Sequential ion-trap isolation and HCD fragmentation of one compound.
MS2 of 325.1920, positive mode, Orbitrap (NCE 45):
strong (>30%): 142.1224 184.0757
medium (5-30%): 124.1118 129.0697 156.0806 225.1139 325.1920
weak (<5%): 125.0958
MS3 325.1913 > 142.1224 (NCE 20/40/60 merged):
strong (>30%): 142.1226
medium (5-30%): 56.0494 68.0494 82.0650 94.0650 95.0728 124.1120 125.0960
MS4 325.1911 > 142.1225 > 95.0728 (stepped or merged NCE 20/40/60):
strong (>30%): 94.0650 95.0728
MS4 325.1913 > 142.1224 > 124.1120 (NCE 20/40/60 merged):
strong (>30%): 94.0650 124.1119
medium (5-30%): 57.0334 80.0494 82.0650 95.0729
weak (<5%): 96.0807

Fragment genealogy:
C20H25N2O2+ -(C12H9NO)-> C8H16NO+ -(C2H7O)-> C6H9N+
C20H25N2O2+ -(C12H9NO)-> C8H16NO+ -(H2O)-> C8H14N+
Q: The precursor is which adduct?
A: [M+H]+
Q: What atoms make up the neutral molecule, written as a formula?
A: C20H24N2O2
Q: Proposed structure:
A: c1cccc(-c2cncc(C(=O)N3CCC(CC)(CO)CC3)c2)c1
